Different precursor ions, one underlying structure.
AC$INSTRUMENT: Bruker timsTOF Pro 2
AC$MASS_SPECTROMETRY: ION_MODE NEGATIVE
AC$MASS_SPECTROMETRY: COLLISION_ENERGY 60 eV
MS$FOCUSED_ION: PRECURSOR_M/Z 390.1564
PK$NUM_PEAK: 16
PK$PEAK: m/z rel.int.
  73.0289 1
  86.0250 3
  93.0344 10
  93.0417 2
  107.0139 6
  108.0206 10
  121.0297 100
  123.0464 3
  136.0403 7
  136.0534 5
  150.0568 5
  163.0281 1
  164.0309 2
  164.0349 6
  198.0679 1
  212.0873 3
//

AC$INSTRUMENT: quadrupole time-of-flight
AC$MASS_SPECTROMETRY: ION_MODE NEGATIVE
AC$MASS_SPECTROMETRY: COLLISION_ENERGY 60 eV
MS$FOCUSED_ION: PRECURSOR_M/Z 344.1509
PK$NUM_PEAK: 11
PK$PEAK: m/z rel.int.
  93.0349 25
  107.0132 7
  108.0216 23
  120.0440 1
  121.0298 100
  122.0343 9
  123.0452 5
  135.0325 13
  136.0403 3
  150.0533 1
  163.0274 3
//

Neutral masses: 345.1582 from 390.1564 as [M+HCOO]-; 345.1582 from 344.1509 as [M-H]-.
1. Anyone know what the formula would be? C19H23NO5
2. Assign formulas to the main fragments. from the [M+HCOO]- precursor, 150.0568 C8H8NO2-; 136.0534 C8H8O2-; 121.0297 C7H5O2-; 93.0344 C6H5O-; 86.0250 C3H4NO2-
3. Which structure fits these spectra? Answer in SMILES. c1c(CNC(=O)C(C)(O)CO)ccc(OCc2ccccc2)c1OC
